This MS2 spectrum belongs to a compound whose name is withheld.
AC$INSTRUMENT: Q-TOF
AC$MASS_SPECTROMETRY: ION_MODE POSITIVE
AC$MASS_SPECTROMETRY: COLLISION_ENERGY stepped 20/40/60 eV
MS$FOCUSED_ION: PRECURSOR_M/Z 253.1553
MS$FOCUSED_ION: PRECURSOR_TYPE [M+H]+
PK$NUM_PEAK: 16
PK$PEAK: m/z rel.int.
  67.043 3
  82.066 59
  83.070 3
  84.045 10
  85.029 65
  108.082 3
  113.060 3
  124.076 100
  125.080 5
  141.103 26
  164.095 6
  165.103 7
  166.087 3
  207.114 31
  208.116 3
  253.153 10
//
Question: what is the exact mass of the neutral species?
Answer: 252.1474
Question: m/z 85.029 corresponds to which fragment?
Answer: C4H5O2+
Question: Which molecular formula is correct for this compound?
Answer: C13H20N2O3
Question: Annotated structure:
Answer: CCOC1CC1C(=O)NCCc1c(C)noc1C
